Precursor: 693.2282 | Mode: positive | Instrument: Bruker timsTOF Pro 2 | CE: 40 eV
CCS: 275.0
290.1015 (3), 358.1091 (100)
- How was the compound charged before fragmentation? [2M+Na]+
- Which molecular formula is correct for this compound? C15H15F2N5O2
- Peak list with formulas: 290.1015 C14H13N5NaO+
- Equivalents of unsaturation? 10
- Molecular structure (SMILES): O=C(Nc1ncccc1OC(F)F)c1ccc(N2CCCC2)nn1
